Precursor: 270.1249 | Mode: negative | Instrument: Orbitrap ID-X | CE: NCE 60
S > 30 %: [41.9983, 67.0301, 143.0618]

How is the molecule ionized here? [M-H]-. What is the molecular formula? C15H17N3O2. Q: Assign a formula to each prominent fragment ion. 143.0618 C9H7N2-, 67.0301 C3H3N2-, 41.9983 CNO-. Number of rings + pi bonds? 9. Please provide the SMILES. CC(NC(=O)C1(O)CC1)c1ccc(-n2ccnc2)cc1.
